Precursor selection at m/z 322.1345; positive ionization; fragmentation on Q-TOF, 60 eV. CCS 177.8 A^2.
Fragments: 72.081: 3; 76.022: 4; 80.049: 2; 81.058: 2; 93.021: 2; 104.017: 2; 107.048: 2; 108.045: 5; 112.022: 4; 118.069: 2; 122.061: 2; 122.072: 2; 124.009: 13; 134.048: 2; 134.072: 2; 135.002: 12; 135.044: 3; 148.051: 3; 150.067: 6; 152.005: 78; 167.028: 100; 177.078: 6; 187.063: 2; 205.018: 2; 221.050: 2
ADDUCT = [M+H]+
NEUTRAL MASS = 321.1259
PRECURSOR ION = C14H20N5O2S+
FRAGMENTS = 177.078 C8H9N4O+; 112.022 C5H6NS+; 108.045 C6H6NO+
FORMULA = C14H19N5O2S
RDBE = 8
GROUPS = amide, methoxy, thioether, pyridine
SMILES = n1cc(-n2cnnc2SCC(=O)N(C)C(C)C)ccc1OC
NAME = 2-{[4-(6-methoxypyridin-3-yl)-4H-1,2,4-triazol-3-yl]sulfanyl}-N-methyl-N-(propan-2-yl)acetamide
